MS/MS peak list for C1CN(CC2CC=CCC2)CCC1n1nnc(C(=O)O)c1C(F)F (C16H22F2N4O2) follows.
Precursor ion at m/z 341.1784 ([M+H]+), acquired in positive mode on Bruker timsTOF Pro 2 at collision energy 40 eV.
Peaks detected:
moz = [70.0648, 84.0813, 91.0547, 93.0709, 95.0863, 96.0820, 98.0970, 106.0457, 118.0650, 120.0619, 124.1129, 136.1124, 146.0771, 148.0935, 158.0761, 178.1603]
int = [5, 6, 7, 10, 14, 5, 100, 5, 5, 3, 7, 8, 7, 5, 3, 18]
assignment = ["C4H8N+", "C5H10N+", "C7H7+", "", "C7H11+", "C6H10N+", "C6H12N+", "", "", "", "C8H14N+", "C9H14N+", "", "", "", ""]
